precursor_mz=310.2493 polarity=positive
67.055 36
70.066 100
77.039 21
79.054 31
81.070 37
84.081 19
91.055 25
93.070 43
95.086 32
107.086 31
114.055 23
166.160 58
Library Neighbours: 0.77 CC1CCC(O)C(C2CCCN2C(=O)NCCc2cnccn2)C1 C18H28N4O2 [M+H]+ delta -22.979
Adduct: [M+H]+
Candidate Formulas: C10H31N9S (-0.9 ppm), C17H31N3O2 (+1.3 ppm), C14H32FN3O3 (-2.4 ppm), C15H30F3N3 (+9.2 ppm); 7 CHNOPSFCl formulas within 10 ppm
Formula: C17H31N3O2
Fragments: 166.160 C11H20N+, 107.086 C8H11+, 95.086 C7H11+, 93.070 C7H9+, 81.070 C6H9+, 79.054 C6H7+, 70.066 C4H8N+, 67.055 C5H7+
Smiles: CC1CCC(O)C(C2CCCN2C(=O)NCC2(N)CCC2)C1
Name: N-[(1-aminocyclobutyl)methyl]-2-(2-hydroxy-5-methylcyclohexyl)pyrrolidine-1-carboxamide
Instrument: Bruker timsTOF Pro 2
Collision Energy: 60 eV
Ccs: 177.1
